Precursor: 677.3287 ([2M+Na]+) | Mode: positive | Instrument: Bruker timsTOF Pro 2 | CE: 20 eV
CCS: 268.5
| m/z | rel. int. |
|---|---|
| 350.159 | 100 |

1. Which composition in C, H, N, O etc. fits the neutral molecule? C17H21N5O2
